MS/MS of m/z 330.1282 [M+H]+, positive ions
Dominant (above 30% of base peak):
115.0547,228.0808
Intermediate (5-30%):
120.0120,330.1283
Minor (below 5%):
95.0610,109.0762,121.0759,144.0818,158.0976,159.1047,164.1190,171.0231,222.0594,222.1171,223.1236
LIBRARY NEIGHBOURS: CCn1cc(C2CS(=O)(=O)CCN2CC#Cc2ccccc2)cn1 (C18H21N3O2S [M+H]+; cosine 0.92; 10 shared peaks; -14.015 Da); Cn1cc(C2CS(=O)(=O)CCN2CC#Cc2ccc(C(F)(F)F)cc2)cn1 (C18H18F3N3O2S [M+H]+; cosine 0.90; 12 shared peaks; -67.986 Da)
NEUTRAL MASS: 329.1198
FORMULA: C17H19N3O2S
SMILES: Cn1cc(C2CS(=O)(=O)CCN2CC#Cc2ccccc2)cn1
NAME: 3-(1-methyl-1H-pyrazol-4-yl)-4-(3-phenylprop-2-yn-1-yl)-1lambda6-thiomorpholine-1,1-dione
INSTRUMENT: Bruker timsTOF Pro 2
COLLISION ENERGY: 20 eV
